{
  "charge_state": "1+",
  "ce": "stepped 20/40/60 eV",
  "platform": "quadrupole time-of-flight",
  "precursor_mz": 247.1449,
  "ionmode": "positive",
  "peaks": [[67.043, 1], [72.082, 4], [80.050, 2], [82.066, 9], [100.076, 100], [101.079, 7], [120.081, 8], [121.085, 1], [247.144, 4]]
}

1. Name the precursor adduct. [M+H]+
2. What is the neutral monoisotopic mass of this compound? 246.1368
3. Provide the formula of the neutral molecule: C14H18N2O2
4. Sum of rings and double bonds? 7
5. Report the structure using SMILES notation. CC1OCCNC1C(=O)N1CCc2ccccc21
